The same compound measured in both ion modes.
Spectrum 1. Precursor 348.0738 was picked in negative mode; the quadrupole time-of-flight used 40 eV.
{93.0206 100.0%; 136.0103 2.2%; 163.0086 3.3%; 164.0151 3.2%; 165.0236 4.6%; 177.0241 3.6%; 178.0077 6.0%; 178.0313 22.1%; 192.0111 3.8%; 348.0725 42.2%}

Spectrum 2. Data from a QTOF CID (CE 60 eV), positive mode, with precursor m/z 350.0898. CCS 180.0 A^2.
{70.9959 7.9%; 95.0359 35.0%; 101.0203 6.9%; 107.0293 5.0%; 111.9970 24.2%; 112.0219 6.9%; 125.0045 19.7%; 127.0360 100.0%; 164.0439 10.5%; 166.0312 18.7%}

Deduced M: 349.0811 from 348.0738 as [M-H]-; 349.0825 from 350.0898 as [M+H]+.
Formula: C15H13F2N5OS
Fragments: from the [M-H]- precursor, 192.0111 C7H4N4OS-; 178.0077 C7H4N3OS-; 177.0241 C7H5N4S-; 165.0236 C6H5N4S-; 163.0086 C6H3N4S-
Smiles: Cc1nc(-c2nnc[nH]2)sc1C(=O)N(C)Cc1ccc(F)c(F)c1
